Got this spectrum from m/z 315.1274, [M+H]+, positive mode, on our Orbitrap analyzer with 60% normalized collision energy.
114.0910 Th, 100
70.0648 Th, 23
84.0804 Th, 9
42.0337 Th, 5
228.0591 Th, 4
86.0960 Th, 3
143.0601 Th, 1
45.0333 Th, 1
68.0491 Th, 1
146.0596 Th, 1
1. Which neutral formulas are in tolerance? C16H18N4OS (0.0 ppm), C11H21F2N2O4P (-1.8 ppm), C13H25ClFO3P (-4.0 ppm); 23 CHNOPSFCl formulas within 5 ppm
2. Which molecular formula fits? C16H18N4OS
3. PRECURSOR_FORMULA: C16H19N4OS+
4. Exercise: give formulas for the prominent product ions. 228.0591 C12H10N3S+, 114.0910 C6H12NO+, 84.0804 C5H10N+, 70.0648 C4H8N+, 42.0337 C2H4N+
5. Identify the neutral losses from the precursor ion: C4H9NO (morpholine) to 228.0591
6. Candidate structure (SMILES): c1ccc2c(c1)ccc1nnc(SCCN3CCOCC3)n12
